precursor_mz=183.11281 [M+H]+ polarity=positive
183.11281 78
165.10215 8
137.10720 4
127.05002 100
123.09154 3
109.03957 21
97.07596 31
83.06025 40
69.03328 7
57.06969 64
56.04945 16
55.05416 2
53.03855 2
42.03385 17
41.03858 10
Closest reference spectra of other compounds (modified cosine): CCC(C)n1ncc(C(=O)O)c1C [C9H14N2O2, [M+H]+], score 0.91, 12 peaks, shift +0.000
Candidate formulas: C9H14N2O2 (0.0 ppm), C4H15ClN6 (+4.7 ppm)
Candidate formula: C9H14N2O2
SMILES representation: Cc1c(C(=O)O)cnn1CC(C)C
Instrument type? Orbitrap ID-X, MSn scans merged into one pseudo-MS2
Energy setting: merged NCE 20/30/40/60
